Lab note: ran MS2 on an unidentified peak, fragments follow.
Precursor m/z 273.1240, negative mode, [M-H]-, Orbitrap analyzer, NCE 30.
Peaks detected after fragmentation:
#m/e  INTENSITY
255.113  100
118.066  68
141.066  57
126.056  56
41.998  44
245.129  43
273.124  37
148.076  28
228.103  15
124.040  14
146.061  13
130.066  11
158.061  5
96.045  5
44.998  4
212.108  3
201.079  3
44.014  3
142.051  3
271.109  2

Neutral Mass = 274.1317
Precursor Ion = C15H17N2O3-
Neutral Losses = H2O (water) to 255.113
Formula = C15H18N2O3
Rdbe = 8
Smiles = O=C1CC(C(=O)NC2c3ccccc3CC2O)CCN1
